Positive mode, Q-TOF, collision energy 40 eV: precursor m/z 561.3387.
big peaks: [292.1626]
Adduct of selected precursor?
[2M+Na]+
Provide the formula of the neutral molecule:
C13H23N3O3
Parent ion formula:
C26H46N6NaO6+
Which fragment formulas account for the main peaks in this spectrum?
292.1626 C13H23N3NaO3+
